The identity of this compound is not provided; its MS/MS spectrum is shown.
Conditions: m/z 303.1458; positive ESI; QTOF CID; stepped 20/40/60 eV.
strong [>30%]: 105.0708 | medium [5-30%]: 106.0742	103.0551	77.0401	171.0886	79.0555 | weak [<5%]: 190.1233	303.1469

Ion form [M+H]+; neutral M computed as 303.1458 - 1.0073 = 302.1385.
For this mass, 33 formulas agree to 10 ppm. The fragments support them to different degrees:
C12H19FN4O4 -1.7 ppm, 100%
C15H18N4O3 +2.1 ppm, 100%
C13H23N2O4P -3.4 ppm, 100%
C10H19ClN8O +4.9 ppm, 100%
C9H20F2N4O5 -5.5 ppm, 100%
Candidate C15H18N4O3 preferred (+2.1 ppm, RDBE 9); candidates such as C12H19FN4O4 achieve the same coverage only with more heteroatom kinds.
Main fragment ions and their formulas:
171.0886 C6H11N4O2+, loss of C9H8O
105.0708 C8H9+, loss of C7H10N4O3
103.0551 C8H7+, loss of C7H12N4O3
79.0555 C6H7+, loss of C9H12N4O3
77.0401 C6H5+, loss of C9H14N4O3; phenyl
Proposed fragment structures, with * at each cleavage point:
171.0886 *NC(C)(C)c1noc(C(N)=O)n1
105.0708 *C(C)c1ccccc1
103.0551 *C(C)c1ccccc1
79.0555 *c1ccccc1
What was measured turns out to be CC(C(=O)NC(C)(C)c1noc(C(N)=O)n1)c1ccccc1, i.e. C15H18N4O3.
